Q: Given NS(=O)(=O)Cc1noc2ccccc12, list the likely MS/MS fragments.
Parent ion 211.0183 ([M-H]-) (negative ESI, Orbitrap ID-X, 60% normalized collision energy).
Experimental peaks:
(63.9620 23) | (65.0392 11) | (78.9729 49) | (90.0345 25) | (93.0341 42) | (117.0342 35) | (118.0294 100) | (119.0498 65)
